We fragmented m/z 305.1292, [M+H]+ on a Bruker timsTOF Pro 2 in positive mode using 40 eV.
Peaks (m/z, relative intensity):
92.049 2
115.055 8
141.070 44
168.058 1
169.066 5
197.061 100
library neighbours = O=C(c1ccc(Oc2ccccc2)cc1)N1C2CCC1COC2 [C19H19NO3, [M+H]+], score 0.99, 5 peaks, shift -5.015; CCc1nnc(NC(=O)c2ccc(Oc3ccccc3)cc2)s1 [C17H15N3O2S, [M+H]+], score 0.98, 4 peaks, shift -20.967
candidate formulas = C19H16N2O2 (+2.5 ppm), C11H20N4O4S (+4.6 ppm), C13H18F2N2O4 (-5.1 ppm), C9H22F2N4OS2 (+5.3 ppm), C8H18F2N4O6 (+8.2 ppm); 41 CHNOPSFCl formulas within 10 ppm
formula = C19H16N2O2
fragments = 197.061 C13H9O2+; 169.066 C12H9O+; 141.070 C11H9+
class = Benzenoids > Benzene and substituted derivatives
groups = amide; benzene ring; pyridine
smiles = O=C(NCc1ccccn1)c1ccc(Oc2ccccc2)cc1
name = 4-PHENOXY-N-(PYRIDIN-2-YLMETHYL)BENZAMIDE
